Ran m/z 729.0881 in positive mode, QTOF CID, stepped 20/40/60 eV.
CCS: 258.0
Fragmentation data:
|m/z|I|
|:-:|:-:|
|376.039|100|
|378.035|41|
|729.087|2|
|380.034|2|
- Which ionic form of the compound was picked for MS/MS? [2M+Na]+
- Suggest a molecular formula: C16H16ClNO4S
